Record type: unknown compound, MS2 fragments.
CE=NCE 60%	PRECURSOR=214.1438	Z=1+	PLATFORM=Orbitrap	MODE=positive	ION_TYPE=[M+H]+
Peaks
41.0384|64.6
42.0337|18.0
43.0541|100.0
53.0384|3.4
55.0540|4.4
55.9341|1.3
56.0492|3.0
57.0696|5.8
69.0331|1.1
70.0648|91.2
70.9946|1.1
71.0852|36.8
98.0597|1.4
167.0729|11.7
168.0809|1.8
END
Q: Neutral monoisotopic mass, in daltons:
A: 213.1365
Q: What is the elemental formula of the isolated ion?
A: C11H20NO3+
Q: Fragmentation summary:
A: 71.0852 C5H11+; 70.0648 C4H8N+; 43.0541 C3H7+; 42.0337 C2H4N+; 41.0384 C3H5+
Q: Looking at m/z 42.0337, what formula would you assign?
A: C2H4N+
Q: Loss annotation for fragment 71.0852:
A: C6H9NO3
Q: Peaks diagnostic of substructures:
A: 57.0696 = butyl cation
Q: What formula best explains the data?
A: C11H19NO3
Q: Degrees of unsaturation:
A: 3
Q: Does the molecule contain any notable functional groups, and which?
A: carboxylic acid, amide
Q: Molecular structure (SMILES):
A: CC(C)C(C)C(=O)NC1(C(=O)O)CCC1
